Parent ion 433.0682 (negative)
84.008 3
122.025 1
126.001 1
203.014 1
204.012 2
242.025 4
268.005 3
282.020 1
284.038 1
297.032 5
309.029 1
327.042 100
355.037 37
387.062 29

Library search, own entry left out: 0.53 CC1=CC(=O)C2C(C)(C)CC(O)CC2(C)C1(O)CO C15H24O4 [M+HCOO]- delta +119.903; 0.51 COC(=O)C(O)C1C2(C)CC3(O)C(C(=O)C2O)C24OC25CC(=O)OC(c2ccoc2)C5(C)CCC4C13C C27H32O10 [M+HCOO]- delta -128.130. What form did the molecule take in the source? [M+HCOO]-. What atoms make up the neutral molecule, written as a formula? C16H15F3N2O4S. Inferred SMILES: COC(=O)C(O)CNC(=O)Cc1csc(-c2cccc(C(F)(F)F)c2)n1. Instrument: Bruker timsTOF Pro 2. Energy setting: 20/40/60 eV combined. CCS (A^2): 200.0.
